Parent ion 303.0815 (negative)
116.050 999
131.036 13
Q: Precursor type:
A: [M-H]-
Q: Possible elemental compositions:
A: C12H17FN2O4S (-1.7 ppm), C15H16N2O3S (+2.0 ppm), C13H18FO5P (+3.9 ppm), C8H13FN8O2S (+7.1 ppm); 60 CHNOPSFCl formulas within 10 ppm
Q: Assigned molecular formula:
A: C15H16N2O3S
Q: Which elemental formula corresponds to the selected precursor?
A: C15H15N2O3S-
Q: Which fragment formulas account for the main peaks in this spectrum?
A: 116.050 C8H6N-
Q: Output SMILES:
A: Cc1ccc(CN(C)S(=O)(=O)Cc2ccc(C#N)cc2)o1
Q: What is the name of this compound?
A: 1-(4-cyanophenyl)-N-methyl-N-[(5-methylfuran-2-yl)methyl]methanesulfonamide
Q: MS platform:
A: Bruker timsTOF Pro 2
Q: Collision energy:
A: 40 eV
Q: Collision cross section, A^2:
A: 171.3
